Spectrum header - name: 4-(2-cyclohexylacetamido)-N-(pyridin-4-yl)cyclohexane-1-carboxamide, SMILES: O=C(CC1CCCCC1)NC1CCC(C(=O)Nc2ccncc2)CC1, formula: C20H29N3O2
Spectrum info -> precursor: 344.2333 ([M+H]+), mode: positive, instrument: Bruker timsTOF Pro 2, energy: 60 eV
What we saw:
78.034 (5.9)
81.070 (5.0)
83.086 (2.7)
95.061 (100.0)
96.045 (3.8)
126.092 (17.7)
142.123 (3.3)
